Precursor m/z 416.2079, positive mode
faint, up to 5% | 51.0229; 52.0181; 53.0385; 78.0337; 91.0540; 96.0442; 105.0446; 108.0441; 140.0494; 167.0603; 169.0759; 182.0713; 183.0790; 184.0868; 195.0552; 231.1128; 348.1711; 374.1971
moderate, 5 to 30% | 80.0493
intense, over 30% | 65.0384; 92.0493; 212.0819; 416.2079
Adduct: [M+H]+
Candidate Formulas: C24H25N5O2 (-0.5 ppm), C18H31Cl2N7 (-2.8 ppm), C23H30ClN3O2 (-4.9 ppm); 44 CHNOPSFCl formulas within 5 ppm
Formula: C24H25N5O2
Smiles: CC(=O)N1CC(C)(C)c2ccc(NC(=O)c3cccnc3NCc3ccncc3)cc21
Instrument: Orbitrap ID-X, MSn scans merged into one pseudo-MS2
Collision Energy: merged NCE 20/30/40/60
